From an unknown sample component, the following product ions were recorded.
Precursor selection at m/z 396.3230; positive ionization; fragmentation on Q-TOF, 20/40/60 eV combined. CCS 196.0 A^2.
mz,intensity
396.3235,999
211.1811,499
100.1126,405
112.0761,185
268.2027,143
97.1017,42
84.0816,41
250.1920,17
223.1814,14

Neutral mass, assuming [M+H]+: 396.3230 - 1.0073 = 395.3157 Da.
Mass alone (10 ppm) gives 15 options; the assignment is C22H41N3O3, error +2.4 ppm, RDBE 4.
Assign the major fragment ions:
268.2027 C14H26N3O2+, loss of C8H16O
211.1811 C12H23N2O+, loss of C10H19NO2
112.0761 C6H10NO+, loss of C16H32N2O2
100.1126 C6H14N+, loss of C16H28N2O3
97.1017 C7H13+, loss of C15H29N3O3
84.0816 C5H10N+, loss of C17H32N2O3; tetrahydropyridinium (piperidine type)
The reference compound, COCCC(NCC(=O)N1CCC(C(=O)N2CCCCCC2)CC1)C(C)(C)C, has the formula C22H41N3O3.
